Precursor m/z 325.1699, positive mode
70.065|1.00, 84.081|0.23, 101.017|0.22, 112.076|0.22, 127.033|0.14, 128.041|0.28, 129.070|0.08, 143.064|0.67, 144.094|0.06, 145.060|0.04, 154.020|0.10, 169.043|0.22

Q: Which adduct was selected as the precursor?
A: [M+H]+
Q: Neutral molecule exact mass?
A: 324.1620
Q: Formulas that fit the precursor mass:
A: C15H24N4O2S (+1.9 ppm), C12H23ClF2N6 (-4.5 ppm), C11H24N4O7 (-5.8 ppm), C14H28O6S (+6.1 ppm), C17H25ClN2O2 (+6.7 ppm); 32 CHNOPSFCl formulas within 10 ppm
Q: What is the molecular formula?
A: C15H24N4O2S
Q: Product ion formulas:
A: 143.064 C6H11N2S+, 128.041 C5H8N2S+, 70.065 C4H8N+
Q: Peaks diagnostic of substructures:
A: 70.065 = pyrrolinium (proline/pyrrolidine immonium)
Q: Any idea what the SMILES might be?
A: CC(C)NC(=O)N1CCCC1C(=O)Nc1ncc(C(C)C)s1
Q: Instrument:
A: Bruker timsTOF Pro 2
Q: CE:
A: 60 eV
Q: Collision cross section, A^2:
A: 181.6
